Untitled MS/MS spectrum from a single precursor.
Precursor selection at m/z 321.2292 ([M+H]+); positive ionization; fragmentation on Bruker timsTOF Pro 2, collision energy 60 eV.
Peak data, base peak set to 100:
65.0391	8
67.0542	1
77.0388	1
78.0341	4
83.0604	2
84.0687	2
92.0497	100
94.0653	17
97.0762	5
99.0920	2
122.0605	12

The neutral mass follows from [M+H]+ as 321.2292 - 1.0073 = 320.2219 Da.
12 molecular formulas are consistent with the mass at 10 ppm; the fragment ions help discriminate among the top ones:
C10H28N10S 0.0 ppm, 32%
C17H28N4O2 +2.2 ppm, 100%
C12H26F2N8 -9.1 ppm, 32%
C15H27F3N4 +9.8 ppm, 24%
On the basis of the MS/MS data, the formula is C17H28N4O2 (+2.2 ppm; 6 rings and double bonds).
Sub-formulas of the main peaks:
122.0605 C7H8NO+, loss of C10H21N3O
97.0762 C5H9N2+, loss of C12H20N2O2
94.0653 C6H8N+, loss of C11H21N3O2
92.0497 C6H6N+, loss of C11H23N3O2
65.0391 C5H5+, loss of C12H24N4O2
Identified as N1(CC(=O)NC(C)CC)CCN(Cc2cccnc2OC)CC1 (molecular formula C17H28N4O2).
